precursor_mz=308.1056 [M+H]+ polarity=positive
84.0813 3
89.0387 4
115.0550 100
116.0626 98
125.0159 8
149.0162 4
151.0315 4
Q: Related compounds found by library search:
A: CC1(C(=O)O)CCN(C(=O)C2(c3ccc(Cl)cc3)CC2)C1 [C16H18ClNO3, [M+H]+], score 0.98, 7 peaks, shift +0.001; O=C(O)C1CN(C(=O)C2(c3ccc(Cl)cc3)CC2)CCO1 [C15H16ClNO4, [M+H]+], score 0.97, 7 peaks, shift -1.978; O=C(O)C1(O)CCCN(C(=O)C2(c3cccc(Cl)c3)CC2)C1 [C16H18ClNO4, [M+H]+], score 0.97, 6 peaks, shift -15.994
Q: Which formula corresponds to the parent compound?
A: C16H18ClNO3
Q: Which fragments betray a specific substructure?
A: 125.0159 = chlorobenzyl
Q: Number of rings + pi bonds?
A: 8
Q: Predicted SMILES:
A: C(=O)(N1CCC(C)(C(=O)O)C1)C1(c2cccc(Cl)c2)CC1
Q: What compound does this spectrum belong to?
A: 1-[1-(3-chlorophenyl)cyclopropanecarbonyl]-3-methylpyrrolidine-3-carboxylic acid
Q: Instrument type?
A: Bruker timsTOF Pro 2
Q: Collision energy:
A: 60 eV
Q: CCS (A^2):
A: 169.8
